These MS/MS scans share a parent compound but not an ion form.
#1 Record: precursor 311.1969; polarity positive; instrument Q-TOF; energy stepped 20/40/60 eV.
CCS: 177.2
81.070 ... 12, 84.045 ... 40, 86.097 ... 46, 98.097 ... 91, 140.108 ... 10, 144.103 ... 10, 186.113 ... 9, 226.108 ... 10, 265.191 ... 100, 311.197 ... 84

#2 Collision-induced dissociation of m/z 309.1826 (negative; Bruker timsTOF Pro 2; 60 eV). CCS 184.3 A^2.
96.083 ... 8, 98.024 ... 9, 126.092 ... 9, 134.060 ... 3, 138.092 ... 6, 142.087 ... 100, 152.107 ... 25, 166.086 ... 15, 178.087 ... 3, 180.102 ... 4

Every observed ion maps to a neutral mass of 310.1896 from 311.1969 as [M+H]+, 310.1899 from 309.1826 as [M-H]-.
- What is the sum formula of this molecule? C16H26N2O4
- Annotate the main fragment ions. from the [M-H]- precursor, 166.086 C9H12NO2-; 152.107 C9H14NO-; 142.087 C7H12NO2-; 126.092 C7H12NO-; 98.024 C4H4NO2-
- Please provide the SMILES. CC(C)CN1CC(C(=O)NC2(C(=O)O)CCCCC2)CC1=O
